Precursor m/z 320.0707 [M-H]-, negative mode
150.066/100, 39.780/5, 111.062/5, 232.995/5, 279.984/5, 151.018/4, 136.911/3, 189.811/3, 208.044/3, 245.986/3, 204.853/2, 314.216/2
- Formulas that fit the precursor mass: C14H15N3O4S (-1.1 ppm), C13H13FN5O2P (-3.5 ppm), C11H14ClF2N5O2 (-7.6 ppm), C9H21FNO6PS (-9.8 ppm); 72 CHNOPSFCl formulas within 10 ppm
- Formula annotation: C14H15N3O4S
- Functional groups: carboxylic acid; amide; piperidine; thiophene
- SMILES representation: Cc1noc(C2CCN(C(=O)c3ccc(C(=O)O)s3)CC2)n1
- Common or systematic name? 5-[4-(3-methyl-1,2,4-oxadiazol-5-yl)piperidine-1-carbonyl]thiophene-2-carboxylic acid
- Instrument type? Bruker timsTOF Pro 2
- CE: 60 eV
- Collision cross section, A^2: 207.7
